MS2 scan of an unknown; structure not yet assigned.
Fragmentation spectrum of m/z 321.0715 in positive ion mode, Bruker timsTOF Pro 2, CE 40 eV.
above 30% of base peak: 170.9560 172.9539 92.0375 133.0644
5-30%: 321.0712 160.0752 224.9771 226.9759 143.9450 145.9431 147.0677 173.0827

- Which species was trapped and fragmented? [M+H]+
- Write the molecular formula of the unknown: C14H17BrN4
- Propose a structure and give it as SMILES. Brc1ccc2nnc(N3CCC(C4CC4)CC3)n2c1
- Which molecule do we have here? 1-{6-bromo-[1,2,4]triazolo[4,3-a]pyridin-3-yl}-4-cyclopropylpiperidine
